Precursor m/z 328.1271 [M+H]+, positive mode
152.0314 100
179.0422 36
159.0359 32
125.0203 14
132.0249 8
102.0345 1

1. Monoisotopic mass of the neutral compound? 327.1195
2. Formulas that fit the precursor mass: C15H16F3N3O2 (+1.1 ppm), C15H19F2N3OS (-5.7 ppm), C17H17N3O4 (-6.4 ppm), C11H12F3N9 (+9.3 ppm), C11H23Cl2N5O2 (-9.3 ppm); 53 CHNOPSFCl formulas within 10 ppm
3. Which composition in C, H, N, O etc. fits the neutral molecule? C15H16F3N3O2
4. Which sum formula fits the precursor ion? C15H17F3N3O2+
5. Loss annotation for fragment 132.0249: C7H14F2N2O2
6. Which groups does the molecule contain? amide; aniline nitrogen; nitrile; benzene ring; trifluoromethyl
7. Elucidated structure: N#Cc1ccc(C(F)(F)F)c(NCC2(C(N)=O)CCOCC2)c1
8. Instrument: Bruker timsTOF Pro 2
9. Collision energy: 60 eV
10. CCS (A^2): 170.1
